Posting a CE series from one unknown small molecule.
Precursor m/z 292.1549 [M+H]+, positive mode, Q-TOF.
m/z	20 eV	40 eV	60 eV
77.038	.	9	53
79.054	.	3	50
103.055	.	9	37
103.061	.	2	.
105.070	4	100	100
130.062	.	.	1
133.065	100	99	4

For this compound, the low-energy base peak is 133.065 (C9H9O+) and the high-energy base peak is 105.070 (C8H9+).
Fragments: 133.065 C9H9O+, 105.070 C8H9+, 103.055 C8H7+, 77.038 C6H5+
Formula: C16H21NO4
Smiles: Cc1ccc(C)c(C(=O)N(CC(=O)O)C2CCOCC2)c1
Name: 2-[1-(2,5-dimethylphenyl)-N-(oxan-4-yl)formamido]acetic acid
